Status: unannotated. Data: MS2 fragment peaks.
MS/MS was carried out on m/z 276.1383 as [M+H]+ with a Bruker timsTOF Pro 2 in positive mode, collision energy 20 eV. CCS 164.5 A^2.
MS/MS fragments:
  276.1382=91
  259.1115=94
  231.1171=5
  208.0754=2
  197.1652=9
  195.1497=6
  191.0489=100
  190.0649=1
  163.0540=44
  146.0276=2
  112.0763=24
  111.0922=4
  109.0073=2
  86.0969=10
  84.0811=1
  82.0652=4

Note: [M+H]+ assumed; M = 276.1383 - 1.0073 = 275.1310 Da.
Neutral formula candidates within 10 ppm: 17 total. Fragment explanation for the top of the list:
C19H17NO 0.0 ppm, 93%
C9H15F2N7O +1.5 ppm, 95%
C11H21N3O3S +2.4 ppm, 99%
Only C11H21N3O3S explains m/z 197.1652, assigning it to C11H21N2O+; C9H15F2N7O does not.
Since C11H21N3O3S explains more fragment intensity than any rival, it was chosen (+2.4 ppm, RDBE 3).
Candidate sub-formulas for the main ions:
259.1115 C11H19N2O3S+, loss of ammonia (H3N)
231.1171 C10H19N2O2S+, loss of formamide (or NH3 + CO) (CH3NO)
197.1652 C11H21N2O+, loss of HNO2S
195.1497 C11H19N2O+, loss of H3NO2S
191.0489 C6H11N2O3S+, loss of C5H11N
163.0540 C5H11N2O2S+, loss of C6H11NO
112.0763 C6H10NO+, loss of C5H12N2O2S
86.0969 C5H12N+, loss of C6H10N2O3S
82.0652 C5H8N+, loss of C6H14N2O3S
With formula C11H21N3O3S, the structure that explains the spectrum is O=S(N)(=O)N1CCC(C(=O)NC2CCCC2)CC1.
